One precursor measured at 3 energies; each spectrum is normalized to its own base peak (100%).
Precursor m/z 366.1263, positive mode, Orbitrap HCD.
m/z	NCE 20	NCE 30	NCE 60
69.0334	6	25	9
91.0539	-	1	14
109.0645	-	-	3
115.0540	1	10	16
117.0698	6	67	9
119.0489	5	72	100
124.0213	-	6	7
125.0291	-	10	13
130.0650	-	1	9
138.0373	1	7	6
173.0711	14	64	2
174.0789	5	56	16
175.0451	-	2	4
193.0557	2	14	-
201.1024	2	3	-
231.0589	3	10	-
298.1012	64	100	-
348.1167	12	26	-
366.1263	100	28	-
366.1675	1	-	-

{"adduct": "[M+H]+", "fragments": "348.1167 C20H18N3OS+; 298.1012 C16H16N3OS+; 193.0557 C10H11NOS+; 174.0789 C10H10N2O+; 173.0711 C10H9N2O+; 125.0291 C6H7NS+; 91.0539 C7H7+; 69.0334 C4H5O+", "formula": "C20H19N3O2S", "class": "Benzenoids > Benzene and substituted derivatives > Anilides", "smiles": "Cc1ccccc1-c1nnc(CSc2ccc(NC(=O)C3CC3)cc2)o1", "name": "N-[4-({[5-(2-METHYLPHENYL)-1,3,4-OXADIAZOL-2-YL]METHYL}SULFANYL)PHENYL]CYCLOPROPANECARBOXAMIDE"}
